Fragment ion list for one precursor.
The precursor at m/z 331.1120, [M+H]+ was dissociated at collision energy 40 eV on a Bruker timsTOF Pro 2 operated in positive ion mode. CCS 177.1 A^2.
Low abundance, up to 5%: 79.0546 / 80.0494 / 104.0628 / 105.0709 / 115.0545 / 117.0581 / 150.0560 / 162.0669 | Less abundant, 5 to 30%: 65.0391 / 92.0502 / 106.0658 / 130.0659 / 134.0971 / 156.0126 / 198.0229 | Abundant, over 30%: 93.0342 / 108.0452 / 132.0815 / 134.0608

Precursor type [M+H]+; M(neutral) = 331.1120 - 1.0073 = 330.1047 Da.
Taking C17H18N2O3S from the 74 candidates at 10 ppm (+2.8 ppm error, RDBE 10).
Identify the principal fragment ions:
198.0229 C8H8NO3S+, loss of C9H11N
156.0126 C6H6NO2S+, loss of C11H13NO
134.0971 C9H12N+, loss of C8H7NO3S
134.0608 C8H8NO+, loss of C9H11NO2S
132.0815 C9H10N+, loss of C8H9NO3S
130.0659 C9H8N+, loss of C8H11NO3S
92.0502 C6H6N+, loss of C11H13NO3S
Fragmentation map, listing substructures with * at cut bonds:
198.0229 *S(=O)(=O)c1ccc(NC(C)=O)cc1
156.0126 *Nc1ccc(S(*)(=O)=O)cc1
134.0971 *N1CCCc2ccccc21
134.0608 *c1ccc(NC(C)=O)cc1
All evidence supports C17H18N2O3S with the connectivity CC(=O)Nc1ccc(S(=O)(=O)N2CCCc3ccccc32)cc1.
